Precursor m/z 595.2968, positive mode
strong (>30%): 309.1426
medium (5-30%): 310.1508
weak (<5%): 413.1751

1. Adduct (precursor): [2M+Na]+
2. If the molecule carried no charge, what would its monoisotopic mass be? 286.1542
3. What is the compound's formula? C14H18N6O
4. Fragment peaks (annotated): 309.1426 C14H18N6NaO+
5. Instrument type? Bruker timsTOF Pro 2
6. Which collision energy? 60 eV
7. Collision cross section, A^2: 286.3
